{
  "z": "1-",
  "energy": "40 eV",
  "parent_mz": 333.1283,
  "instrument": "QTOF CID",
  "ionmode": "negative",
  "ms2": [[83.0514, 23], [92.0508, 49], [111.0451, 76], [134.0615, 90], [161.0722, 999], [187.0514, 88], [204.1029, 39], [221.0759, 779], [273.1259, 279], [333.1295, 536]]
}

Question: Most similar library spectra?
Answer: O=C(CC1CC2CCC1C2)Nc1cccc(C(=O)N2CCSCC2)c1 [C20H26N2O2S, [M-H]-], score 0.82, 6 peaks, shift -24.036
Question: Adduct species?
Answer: [M-H]-
Question: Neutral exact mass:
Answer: 334.1351
Question: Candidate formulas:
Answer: C17H22N2O3S (+1.4 ppm), C14H20F2N2O5 (+4.6 ppm), C14H21ClF2N4O (-4.8 ppm), C17H22F4S (-6.8 ppm); 61 CHNOPSFCl formulas within 10 ppm
Question: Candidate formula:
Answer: C17H22N2O3S
Question: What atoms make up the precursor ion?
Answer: C17H21N2O3S-
Question: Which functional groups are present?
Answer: amide; thioether; benzene ring
Question: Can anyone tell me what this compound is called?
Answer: N-[3-(thiomorpholine-4-carbonyl)phenyl]oxane-4-carboxamide
Question: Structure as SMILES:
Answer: O=C(Nc1cccc(C(=O)N2CCSCC2)c1)C1CCOCC1
